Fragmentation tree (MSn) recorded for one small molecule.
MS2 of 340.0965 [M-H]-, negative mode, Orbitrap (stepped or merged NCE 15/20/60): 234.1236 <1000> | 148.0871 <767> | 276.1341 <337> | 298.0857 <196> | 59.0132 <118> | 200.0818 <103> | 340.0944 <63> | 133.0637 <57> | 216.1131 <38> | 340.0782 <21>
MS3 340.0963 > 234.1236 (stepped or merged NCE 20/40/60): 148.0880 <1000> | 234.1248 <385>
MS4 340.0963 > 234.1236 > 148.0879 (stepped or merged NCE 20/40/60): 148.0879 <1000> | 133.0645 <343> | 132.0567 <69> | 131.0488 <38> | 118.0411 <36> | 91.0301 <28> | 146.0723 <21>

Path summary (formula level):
C14H18N3O5S- -(C2H2O3S)-> C12H16N3O2- -(C4H6O2)-> C8H10N3-
Formula	C14H19N3O5S
Smiles	CC(=O)OC(C)(C)C(=O)Nc1ccc2c(c1)N(C)S(=O)(=O)N2C
